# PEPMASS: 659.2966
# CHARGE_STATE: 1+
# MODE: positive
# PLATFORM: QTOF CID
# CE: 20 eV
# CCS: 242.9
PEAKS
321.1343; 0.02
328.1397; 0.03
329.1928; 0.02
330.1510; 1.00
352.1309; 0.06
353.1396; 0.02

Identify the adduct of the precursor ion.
[2M+H]+
Molecule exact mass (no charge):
329.1439
Predicted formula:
C16H21F2NO4
PRECURSOR_FORMULA:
C32H43F4N2O8+
